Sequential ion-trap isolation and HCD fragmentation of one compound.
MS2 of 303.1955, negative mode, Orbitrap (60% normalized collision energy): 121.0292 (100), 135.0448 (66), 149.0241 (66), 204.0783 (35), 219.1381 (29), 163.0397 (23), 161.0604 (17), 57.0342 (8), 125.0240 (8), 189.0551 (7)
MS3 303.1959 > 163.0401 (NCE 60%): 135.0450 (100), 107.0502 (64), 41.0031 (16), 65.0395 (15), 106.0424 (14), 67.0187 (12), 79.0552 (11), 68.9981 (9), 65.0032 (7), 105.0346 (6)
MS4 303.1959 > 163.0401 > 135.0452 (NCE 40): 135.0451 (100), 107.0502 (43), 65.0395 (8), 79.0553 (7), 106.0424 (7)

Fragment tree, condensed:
C19H27O3- -(C10H20)-> C9H7O3- -(CO)-> C8H7O2-
{"adduct": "[M-H]-", "formula": "C19H28O3", "np_class": "Polyketides / Aromatic polyketides", "smiles": "CC(C)=CCc1cc(O)c(CCCCCCC)c(C=O)c1O", "name": "Flavoglaucin", "main_genus": "Aspergillus"}
